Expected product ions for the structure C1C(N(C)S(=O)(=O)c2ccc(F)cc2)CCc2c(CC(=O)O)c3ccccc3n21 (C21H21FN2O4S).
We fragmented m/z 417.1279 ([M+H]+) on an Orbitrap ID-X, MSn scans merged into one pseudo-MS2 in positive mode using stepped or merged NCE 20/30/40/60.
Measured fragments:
strong (>30%): 228.1022 [C14H14NO2+] 182.0966 [C13H12N+] 167.0730 157.0886 [C11H11N+] 156.0808 [C11H10N+]
medium (5-30%): 417.1285 [C21H22FN2O4S+] 371.1227 [C20H20FN2O2S+] 214.1469 [C14H18N2+] 202.0866 [C12H12NO2+] 183.1044 180.0809 [C13H10N+] 169.0887 168.0809 [C12H10N+] 166.0652 [C12H8N+] 142.0651 [C10H8N+] 140.0494 [C10H6N+] 139.0542 [C11H7+] 129.0698 128.0620 [C10H8+] 115.0542
